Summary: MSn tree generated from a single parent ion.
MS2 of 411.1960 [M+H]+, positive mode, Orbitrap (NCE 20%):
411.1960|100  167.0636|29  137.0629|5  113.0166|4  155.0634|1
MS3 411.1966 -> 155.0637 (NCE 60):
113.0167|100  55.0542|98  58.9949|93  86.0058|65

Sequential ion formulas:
C21H27N6OS+ -(C14H16N4O)-> C7H11N2S+
Question: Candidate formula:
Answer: C21H26N6OS
Question: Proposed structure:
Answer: Cc1nc(C(=O)NC2CCN(c3nccs3)CC2)nn1-c1ccccc1C(C)C
